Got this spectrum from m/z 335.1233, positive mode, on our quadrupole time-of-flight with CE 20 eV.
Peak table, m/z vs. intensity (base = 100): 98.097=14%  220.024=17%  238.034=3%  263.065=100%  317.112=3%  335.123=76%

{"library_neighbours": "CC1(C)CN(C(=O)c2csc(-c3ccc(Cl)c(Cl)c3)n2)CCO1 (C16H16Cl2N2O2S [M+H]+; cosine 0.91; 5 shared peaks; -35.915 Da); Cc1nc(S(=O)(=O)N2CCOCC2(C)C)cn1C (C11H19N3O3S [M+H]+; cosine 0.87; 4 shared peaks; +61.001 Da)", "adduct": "[M+H]+", "formula": "C17H19FN2O2S", "precursor_ion": "C17H20FN2O2S+", "rdbe": "9", "smiles": "CC1(C)CN(C(=O)c2csc(Cc3ccccc3F)n2)CCO1"}
